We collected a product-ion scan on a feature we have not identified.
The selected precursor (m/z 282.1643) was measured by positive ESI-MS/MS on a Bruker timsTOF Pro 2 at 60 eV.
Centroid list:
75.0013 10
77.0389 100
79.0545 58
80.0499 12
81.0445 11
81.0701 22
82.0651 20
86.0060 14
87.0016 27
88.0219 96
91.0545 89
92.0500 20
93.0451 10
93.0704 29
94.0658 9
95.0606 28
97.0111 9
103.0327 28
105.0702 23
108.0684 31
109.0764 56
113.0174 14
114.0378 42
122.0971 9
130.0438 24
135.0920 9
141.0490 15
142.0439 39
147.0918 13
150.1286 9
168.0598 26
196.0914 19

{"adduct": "[M+H]+", "formula": "C14H23N3OS", "smiles": "CCc1nsc(N2CCCCC2C2CCCC2O)n1", "name": "2-[1-(3-ethyl-1,2,4-thiadiazol-5-yl)piperidin-2-yl]cyclopentan-1-ol"}
